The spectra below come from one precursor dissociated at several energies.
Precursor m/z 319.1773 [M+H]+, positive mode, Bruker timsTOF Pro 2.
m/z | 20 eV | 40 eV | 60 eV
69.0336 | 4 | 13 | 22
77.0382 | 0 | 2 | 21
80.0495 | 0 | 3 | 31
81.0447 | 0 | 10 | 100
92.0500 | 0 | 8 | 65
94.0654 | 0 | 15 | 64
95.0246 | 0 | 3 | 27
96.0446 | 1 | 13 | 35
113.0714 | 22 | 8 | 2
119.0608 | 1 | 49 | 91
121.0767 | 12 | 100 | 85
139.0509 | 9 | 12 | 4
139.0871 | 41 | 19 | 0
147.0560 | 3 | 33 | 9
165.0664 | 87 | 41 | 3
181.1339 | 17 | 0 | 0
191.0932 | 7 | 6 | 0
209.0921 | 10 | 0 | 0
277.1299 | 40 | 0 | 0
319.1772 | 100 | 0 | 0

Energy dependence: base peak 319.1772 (C16H23N4O3+) at low CE -> 81.0447 (C4H5N2+) at high CE.
FRAGMENTS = 277.1299 C13H17N4O3+; 181.1339 C10H17N2O+; 165.0664 C8H9N2O2+; 147.0560 C8H7N2O+; 139.0871 C7H11N2O+; 139.0509 C6H7N2O2+; 121.0767 C7H9N2+; 119.0608 C7H7N2+
FORMULA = C16H22N4O3
SMILES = Cc1cc(CNC(=O)C2CCOC2c2ccnn2C(C)C)on1
